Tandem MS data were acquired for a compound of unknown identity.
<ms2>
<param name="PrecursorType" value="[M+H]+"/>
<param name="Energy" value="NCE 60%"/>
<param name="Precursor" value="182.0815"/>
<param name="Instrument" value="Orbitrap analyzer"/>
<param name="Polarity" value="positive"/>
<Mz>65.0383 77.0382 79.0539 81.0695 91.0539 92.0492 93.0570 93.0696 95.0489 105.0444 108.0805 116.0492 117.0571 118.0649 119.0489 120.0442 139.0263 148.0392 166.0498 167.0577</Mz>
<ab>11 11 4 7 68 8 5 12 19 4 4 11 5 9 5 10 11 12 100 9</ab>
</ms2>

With [M+H]+ as the ion type, we get M = 182.0815 - 1.0073 = 181.0742.
The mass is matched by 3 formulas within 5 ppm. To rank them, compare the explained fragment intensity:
C9H11NO3 +1.8 ppm, 92%
C7H13F2NS +3.0 ppm, 6%
C6H12FNO4 -4.5 ppm, 0%
Peak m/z 120.0442 is consistent with C7H6NO+, a subformula of C9H11NO3 but not of C7H13F2NS.
Chosen: C9H11NO3. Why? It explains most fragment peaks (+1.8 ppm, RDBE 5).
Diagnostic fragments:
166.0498 C8H8NO3+, loss of CH4
148.0392 C8H6NO2+, loss of CH6O
139.0263 C6H5NO3+, loss of C3H7
120.0442 C7H6NO+, loss of C2H6O2
116.0492 C8H6N+, loss of CH6O3
Give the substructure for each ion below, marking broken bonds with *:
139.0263 *c1cc(C(=O)O)cc(=O)[nH]1
Structure: C(=O)(O)c1cc(C(C)C)[nH]c(=O)c1 (C9H11NO3).
